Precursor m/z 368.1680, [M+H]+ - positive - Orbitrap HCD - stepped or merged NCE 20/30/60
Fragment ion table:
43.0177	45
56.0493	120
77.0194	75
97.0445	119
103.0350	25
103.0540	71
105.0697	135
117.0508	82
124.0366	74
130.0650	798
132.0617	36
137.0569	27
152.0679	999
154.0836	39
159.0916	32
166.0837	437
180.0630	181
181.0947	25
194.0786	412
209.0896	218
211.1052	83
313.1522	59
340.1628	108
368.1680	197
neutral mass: 367.1620
formula: C17H20F3N5O
precursor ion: C17H21F3N5O+
rdbe: 9
smiles: Cc1ccc(Cc2nnn(CC(=O)N3CCCC(C(F)(F)F)C3)n2)cc1
